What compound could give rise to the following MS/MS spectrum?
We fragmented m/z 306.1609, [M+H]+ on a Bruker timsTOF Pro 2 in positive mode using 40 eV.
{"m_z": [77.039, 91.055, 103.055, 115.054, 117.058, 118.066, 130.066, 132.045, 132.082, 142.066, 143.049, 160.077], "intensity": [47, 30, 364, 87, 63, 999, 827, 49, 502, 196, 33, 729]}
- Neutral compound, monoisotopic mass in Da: 305.1528
- Formula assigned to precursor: C19H20N3O+
- Assign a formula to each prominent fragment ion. 160.077 C10H10NO+, 132.082 C9H10N+, 130.066 C9H8N+, 118.066 C8H8N+, 103.055 C8H7+
- What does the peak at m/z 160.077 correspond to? C10H10NO+
- Single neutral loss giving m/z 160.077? C9H10N2
- Which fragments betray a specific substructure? 91.055 = benzyl/tropylium; 77.039 = phenyl
- Formula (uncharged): C19H19N3O
- How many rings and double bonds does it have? 12
- Notes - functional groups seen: lactam, secondary amine, nitrile, benzene ring
- In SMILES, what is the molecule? CC(NCC1CC(=O)Nc2ccccc21)c1cccc(C#N)c1
- Name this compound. 3-(1-{[(2-oxo-1,2,3,4-tetrahydroquinolin-4-yl)methyl]amino}ethyl)benzonitrile
